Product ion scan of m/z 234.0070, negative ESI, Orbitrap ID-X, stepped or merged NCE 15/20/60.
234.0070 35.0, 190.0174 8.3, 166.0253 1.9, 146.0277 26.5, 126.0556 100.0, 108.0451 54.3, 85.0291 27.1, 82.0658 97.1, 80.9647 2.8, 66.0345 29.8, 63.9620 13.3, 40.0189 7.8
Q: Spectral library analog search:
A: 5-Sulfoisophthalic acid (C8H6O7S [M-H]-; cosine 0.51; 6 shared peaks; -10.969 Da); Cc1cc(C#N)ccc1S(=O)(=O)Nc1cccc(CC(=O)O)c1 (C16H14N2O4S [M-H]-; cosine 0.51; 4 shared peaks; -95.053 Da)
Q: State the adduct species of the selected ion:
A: [M-H]-
Q: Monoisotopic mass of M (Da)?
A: 235.0151
Q: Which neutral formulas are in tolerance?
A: C8H2FN5O3 (+0.5 ppm), C5H7Cl2N7 (+1.2 ppm), C5H11F2NO3S2 (-2.4 ppm), C10H6ClN3O2 (-2.5 ppm), C7H9NO6S (-3.3 ppm); 9 CHNOPSFCl formulas within 5 ppm
Q: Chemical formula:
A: C7H9NO6S
Q: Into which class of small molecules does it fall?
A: Organic acids and derivatives > Carboxylic acids and derivatives > Amino acids, peptides, and analogues
Q: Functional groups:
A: carboxylic acid; sulfone; primary amine
Q: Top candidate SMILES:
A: NC1(C(=O)O)CS(=O)(=O)C2C(C(=O)O)C21
